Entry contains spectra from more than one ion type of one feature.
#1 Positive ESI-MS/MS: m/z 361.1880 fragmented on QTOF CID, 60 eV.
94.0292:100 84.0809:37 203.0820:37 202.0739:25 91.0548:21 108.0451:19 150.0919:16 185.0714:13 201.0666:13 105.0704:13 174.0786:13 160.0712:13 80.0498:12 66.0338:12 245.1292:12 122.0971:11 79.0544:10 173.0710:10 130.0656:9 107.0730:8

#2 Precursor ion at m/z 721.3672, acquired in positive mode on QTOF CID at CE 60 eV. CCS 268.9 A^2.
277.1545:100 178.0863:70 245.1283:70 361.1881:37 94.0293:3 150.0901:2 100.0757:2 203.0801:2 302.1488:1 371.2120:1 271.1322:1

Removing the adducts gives 360.1807 from 361.1880 as [M+H]+; 360.1800 from 721.3672 as [2M+H]+.
1. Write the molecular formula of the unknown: C18H24N4O4
2. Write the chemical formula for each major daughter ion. from the [M+H]+ precursor, 203.0820 C11H11N2O2+; 202.0739 C11H10N2O2+; 108.0451 C6H6NO+; 94.0292 C5H4NO+; 84.0809 C5H10N+
3. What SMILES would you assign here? COC1CC(c2nnc(C)o2)N(C(=O)c2cc(O)nc(CC(C)C)c2)C1
